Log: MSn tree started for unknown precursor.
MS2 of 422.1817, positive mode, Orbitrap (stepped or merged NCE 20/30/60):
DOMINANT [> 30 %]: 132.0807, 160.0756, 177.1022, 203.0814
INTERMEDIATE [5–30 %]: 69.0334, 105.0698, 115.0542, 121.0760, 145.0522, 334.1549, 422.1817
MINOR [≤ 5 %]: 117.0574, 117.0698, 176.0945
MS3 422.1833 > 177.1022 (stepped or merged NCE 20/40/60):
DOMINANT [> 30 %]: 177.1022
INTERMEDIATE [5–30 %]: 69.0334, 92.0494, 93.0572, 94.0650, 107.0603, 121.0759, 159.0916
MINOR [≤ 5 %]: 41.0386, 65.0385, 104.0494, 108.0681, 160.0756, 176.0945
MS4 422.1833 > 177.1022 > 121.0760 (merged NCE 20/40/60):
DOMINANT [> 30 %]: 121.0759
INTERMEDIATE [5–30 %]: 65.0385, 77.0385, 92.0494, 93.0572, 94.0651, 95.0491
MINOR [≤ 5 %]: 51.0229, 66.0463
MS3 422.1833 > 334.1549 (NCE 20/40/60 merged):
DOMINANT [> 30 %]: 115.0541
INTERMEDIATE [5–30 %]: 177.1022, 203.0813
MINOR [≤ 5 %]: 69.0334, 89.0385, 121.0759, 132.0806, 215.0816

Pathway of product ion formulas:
C22H24N5O4+ -(C12H11N3O3)-> C10H13N2O+ -(C3H4O)-> C7H9N2+
C22H24N5O4+ -(C2H4N2O2)-> C20H20N3O2+
What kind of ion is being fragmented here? [M+H]+
What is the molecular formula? C22H23N5O4
Deduced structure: CC1(c2ccc(CNC(=O)Nc3ccc(N4CCCC4=O)cc3)cc2)NC(=O)NC1=O
